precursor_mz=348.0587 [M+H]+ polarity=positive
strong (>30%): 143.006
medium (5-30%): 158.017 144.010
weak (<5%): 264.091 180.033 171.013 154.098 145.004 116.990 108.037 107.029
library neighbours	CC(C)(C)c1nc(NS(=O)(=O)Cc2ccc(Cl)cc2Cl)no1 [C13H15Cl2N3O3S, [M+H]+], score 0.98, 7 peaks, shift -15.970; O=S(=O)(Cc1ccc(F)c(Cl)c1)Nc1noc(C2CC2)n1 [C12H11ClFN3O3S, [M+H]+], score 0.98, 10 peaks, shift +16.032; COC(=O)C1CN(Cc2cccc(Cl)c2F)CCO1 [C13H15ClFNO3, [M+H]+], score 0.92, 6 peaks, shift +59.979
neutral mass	347.0507
candidate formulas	C13H15ClFN3O3S (+2.2 ppm), C16H14ClN3O2S (+5.5 ppm), C13H18Cl2F3NS (+7.2 ppm), C18H15ClFNOS (-9.4 ppm); 111 CHNOPSFCl formulas within 10 ppm
formula	C13H15ClFN3O3S
fragments	143.006 C7H5ClF+
smiles	CC(C)(C)c1nc(NS(=O)(=O)Cc2ccc(F)c(Cl)c2)no1
instrument	Bruker timsTOF Pro 2
collision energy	40 eV
ccs	164.9
